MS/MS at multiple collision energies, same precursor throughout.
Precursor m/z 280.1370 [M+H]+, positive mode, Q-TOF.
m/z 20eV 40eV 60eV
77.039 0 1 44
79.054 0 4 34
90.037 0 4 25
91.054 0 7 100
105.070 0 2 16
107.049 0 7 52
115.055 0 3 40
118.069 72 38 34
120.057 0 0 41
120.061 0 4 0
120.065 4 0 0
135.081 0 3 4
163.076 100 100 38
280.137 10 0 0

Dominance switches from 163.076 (C10H11O2+) to 91.054 (C7H7+) across the collision energy range.
Anyone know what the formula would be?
C15H21NO2S
SMILES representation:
CC(C)c1ccc(O)c(C(=O)N2CCCSCC2)c1
Record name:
4-(propan-2-yl)-2-(1,4-thiazepane-4-carbonyl)phenol
